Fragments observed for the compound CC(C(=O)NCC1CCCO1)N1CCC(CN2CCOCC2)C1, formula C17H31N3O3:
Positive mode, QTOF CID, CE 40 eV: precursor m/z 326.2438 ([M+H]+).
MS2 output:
98.097:21[C6H12N+] 100.077:999[C5H10NO+] 110.097:53[C7H12N+] 140.108:195[C8H14NO+] 197.165:34[C11H21N2O+]
